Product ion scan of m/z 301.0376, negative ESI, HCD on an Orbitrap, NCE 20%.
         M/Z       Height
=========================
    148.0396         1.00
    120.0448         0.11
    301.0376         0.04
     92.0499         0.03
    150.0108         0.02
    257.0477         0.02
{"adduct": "[M-H]-", "formula": "C15H11ClN2O3", "smiles": "O=C(Cn1c(=O)oc2ccccc21)Nc1ccc(Cl)cc1"}
